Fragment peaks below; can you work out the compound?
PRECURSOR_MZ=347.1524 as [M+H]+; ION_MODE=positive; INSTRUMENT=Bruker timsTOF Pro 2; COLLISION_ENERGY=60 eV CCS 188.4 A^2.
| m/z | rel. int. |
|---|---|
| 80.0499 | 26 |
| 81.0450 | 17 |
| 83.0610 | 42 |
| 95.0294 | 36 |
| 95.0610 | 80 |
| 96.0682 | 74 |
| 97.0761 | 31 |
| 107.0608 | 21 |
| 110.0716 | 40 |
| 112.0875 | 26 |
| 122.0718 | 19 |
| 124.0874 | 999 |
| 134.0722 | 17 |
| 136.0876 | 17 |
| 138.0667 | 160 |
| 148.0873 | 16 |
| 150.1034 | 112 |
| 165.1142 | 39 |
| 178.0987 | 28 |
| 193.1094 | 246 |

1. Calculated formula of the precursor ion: C17H20FN4O3+
2. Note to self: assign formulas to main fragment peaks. 138.0667 C6H8N3O+; 124.0874 C6H10N3+; 110.0716 C5H8N3+; 96.0682 C5H8N2+; 83.0610 C4H7N2+
3. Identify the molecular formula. C17H19FN4O3
4. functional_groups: amide, lactam, benzene ring, pyrazole, aryl fluoride
5. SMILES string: Cc1cc(N2CCC(NC(=O)COc3ccc(F)cc3)C2=O)n(C)n1
